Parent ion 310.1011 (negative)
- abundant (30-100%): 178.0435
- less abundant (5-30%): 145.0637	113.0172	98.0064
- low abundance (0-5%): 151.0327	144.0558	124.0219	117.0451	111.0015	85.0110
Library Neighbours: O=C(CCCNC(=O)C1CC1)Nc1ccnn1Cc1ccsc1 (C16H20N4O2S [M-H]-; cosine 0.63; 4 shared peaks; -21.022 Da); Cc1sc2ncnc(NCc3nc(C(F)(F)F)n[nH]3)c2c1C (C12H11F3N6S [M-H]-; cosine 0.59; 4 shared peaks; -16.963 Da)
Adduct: [M-H]-
Candidate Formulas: C14H15F2N3O3 (+0.7 ppm), C19H18ClNO (+2.2 ppm), C17H17N3OS (-2.8 ppm), C17H14FN3O2 (+4.4 ppm), C9H15F6N3O2 (+4.9 ppm); 23 CHNOPSFCl formulas within 5 ppm
Formula: C17H17N3OS
Precursor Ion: C17H16N3OS-
Fragments: 178.0435 C8H8N3S-, 151.0327 C7H7N2S-
Rdbe: 11
Groups: amide, benzene ring, thiophene, pyrazole
Smiles: Cc1sc(-c2ccn[nH]2)cc1NC(=O)CCc1ccccc1
Name: N-[2-METHYL-5-(1H-PYRAZOL-5-YL)THIOPHEN-3-YL]-3-PHENYLPROPANAMIDE
Instrument: Orbitrap ID-X
Collision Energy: 60% (normalized)
